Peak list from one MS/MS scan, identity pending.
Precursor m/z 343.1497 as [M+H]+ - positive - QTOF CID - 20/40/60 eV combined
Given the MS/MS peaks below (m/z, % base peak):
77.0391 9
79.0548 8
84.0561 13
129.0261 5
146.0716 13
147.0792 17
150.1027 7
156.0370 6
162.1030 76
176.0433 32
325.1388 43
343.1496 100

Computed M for [M+H]+: 343.1497 - 1.0073 = 342.1424
Formula: C14H17F3N6O, +2.4 ppm, RDBE 8 (one of 62 candidates at 10 ppm).
Can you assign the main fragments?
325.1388 C14H16F3N6+, loss of water (H2O)
176.0433 C6H5F3N3+, loss of C8H13N3O
162.1030 C9H12N3+, loss of C5H6F3N3O
156.0370 C6H4F2N3+, loss of C8H14FN3O
150.1027 C8H12N3+, loss of C6H6F3N3O
146.0716 C8H8N3+, loss of C6H10F3N3O
84.0561 C3H6N3+, loss of C11H12F3N3O
79.0548 C6H7+, loss of C8H11F3N6O
77.0391 C6H5+, loss of C8H13F3N6O
Correct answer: Cn1cnnc1C1CC(O)C(CNc2nccc(C(F)(F)F)n2)C1 with formula C14H17F3N6O
